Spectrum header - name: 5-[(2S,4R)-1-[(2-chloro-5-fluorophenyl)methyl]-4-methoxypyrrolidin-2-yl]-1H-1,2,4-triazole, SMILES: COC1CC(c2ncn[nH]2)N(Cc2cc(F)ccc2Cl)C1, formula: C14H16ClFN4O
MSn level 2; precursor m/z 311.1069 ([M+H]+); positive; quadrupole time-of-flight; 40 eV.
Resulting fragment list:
large (above 30% of base peak)	143.006,210.049
medium (5-30%)	242.075
Collision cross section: 163.5
